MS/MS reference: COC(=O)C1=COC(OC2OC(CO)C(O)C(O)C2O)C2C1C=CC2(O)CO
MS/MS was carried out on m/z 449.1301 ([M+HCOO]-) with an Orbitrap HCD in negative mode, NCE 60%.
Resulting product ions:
- > 30 %: 44.9977,101.0239,127.0395
- 5–30 %: 59.0133,67.0184,68.9976,71.0133,89.0238,109.0290,121.0289,161.0236,191.0342
- ≤ 5 %: 85.0290,99.0446,123.0445,133.0289,135.0444,145.0289,177.0549,193.0498
